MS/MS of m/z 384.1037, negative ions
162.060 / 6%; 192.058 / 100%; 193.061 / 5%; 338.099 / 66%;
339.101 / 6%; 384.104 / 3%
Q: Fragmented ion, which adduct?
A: [M+HCOO]-
Q: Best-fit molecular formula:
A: C15H18FN3O3S
Q: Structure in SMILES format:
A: CC1CCC(NC(=O)NCc2ccc(C#N)c(F)c2)CS1(=O)=O
Q: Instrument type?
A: Bruker timsTOF Pro 2
Q: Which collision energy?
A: 20 eV
Q: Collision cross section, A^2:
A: 191.2
